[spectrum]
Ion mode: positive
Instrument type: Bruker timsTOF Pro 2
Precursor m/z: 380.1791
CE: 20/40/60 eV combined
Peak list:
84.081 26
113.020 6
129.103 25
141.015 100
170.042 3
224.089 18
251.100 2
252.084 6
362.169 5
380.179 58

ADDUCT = [M+H]+
NEUTRAL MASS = 379.1707
FRAGMENTS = 362.169 C19H22F2N3O2+, 252.084 C13H12F2NO2+, 224.089 C12H12F2NO+, 170.042 C8H6F2NO+, 141.015 C7H3F2O+, 129.103 C6H13N2O+, 113.020 C6H3F2+, 84.081 C5H10N+
NEUTRAL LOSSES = H2O (water) to 362.169
DIAGNOSTIC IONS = 84.081 = tetrahydropyridinium (piperidine type)
FORMULA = C19H23F2N3O3
SMILES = O=C(NC1CCCCNC1=O)C1CCN(C(=O)c2ccc(F)cc2F)CC1
